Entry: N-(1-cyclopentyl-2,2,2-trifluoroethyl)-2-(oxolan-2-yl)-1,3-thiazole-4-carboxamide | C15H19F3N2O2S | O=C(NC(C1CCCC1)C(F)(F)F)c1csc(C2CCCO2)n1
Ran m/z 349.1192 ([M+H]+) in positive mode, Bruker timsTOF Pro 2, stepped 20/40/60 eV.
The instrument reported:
s, above 30% of base peak: m/z 182.0278 [C8H8NO2S+], 349.1198 [C15H20F3N2O2S+]
m, 5-30%: m/z 71.0491 [C4H7O+], 184.0250
w, below 5%: m/z 111.9853 [C4H2NOS+]
Collision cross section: 181.5
